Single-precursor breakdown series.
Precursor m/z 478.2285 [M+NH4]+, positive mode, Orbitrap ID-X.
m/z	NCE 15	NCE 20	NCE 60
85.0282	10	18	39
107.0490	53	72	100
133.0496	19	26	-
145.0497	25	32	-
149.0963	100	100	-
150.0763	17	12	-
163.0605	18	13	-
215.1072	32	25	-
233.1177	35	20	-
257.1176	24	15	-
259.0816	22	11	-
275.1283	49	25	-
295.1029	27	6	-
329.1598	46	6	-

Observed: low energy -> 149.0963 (C10H13O+) base peak; high energy -> 107.0490 (C7H7O+) base peak.
1. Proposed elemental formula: C21H32O11
2. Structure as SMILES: CC(CCc1ccc(O)cc1)OC1OC(COC2OC(CO)C(O)C2O)C(O)C(O)C1O
3. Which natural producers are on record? Betula platyphylla, Betula pendula
